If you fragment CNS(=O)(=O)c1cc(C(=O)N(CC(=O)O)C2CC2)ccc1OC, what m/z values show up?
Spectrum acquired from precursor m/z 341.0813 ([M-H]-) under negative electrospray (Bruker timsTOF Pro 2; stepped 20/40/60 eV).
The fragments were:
**Big peaks (30-100%)** 297.092 341.082
**Mid-size peaks (5-30%)** 93.997 174.093 185.016 201.103 238.055 295.076
Ion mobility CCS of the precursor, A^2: 172.3
